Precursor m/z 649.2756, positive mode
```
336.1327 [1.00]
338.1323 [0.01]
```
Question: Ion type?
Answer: [2M+Na]+
Question: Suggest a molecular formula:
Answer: C17H19N3O3
Question: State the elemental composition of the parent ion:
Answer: C34H38N6NaO6+
Question: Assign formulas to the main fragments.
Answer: 336.1327 C17H19N3NaO3+
Question: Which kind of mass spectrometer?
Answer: Bruker timsTOF Pro 2
Question: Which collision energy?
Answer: 20 eV
Question: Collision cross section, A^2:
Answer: 243.2
